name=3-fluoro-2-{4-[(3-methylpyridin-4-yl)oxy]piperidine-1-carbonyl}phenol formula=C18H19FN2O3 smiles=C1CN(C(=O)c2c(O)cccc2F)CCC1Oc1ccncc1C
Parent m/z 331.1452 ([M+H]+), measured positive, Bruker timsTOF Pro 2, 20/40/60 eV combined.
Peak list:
[84.082, int 16 / 110.061, int 100 / 139.019, int 11 / 222.093, int 8 / 331.146, int 7]
Ion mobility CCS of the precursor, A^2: 182.6
